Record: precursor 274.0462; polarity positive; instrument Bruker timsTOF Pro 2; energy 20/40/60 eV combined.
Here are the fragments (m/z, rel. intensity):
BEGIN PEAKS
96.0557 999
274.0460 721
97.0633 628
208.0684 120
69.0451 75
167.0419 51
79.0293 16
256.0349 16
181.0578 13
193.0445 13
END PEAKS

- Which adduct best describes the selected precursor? [M+H]+
- Exact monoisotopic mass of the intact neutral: 273.0384
- Precursor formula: C10H10F2N3O2S+
- What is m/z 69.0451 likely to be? C3H5N2+
- Composition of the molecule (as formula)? C10H9F2N3O2S
- Enter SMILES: Cn1ccc(NS(=O)(=O)c2ccc(F)cc2F)n1
- What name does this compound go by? 2,4-difluoro-N-(1-methyl-1H-pyrazol-3-yl)benzene-1-sulfonamide
